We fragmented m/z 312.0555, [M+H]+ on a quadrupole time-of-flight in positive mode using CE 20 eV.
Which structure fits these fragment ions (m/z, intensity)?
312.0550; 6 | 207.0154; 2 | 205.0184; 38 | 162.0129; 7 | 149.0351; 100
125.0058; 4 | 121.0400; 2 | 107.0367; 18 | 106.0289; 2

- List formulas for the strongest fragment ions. 162.0129 C7H4N3S+; 149.0351 C7H5N2O2+
- Which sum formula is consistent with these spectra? C14H9N5O2S
- Calc. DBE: 13
- Anyone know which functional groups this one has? pyridine; furan
- Structure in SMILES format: Cc1occc1-c1nnc(Sc2ccc3nccnc3n2)o1
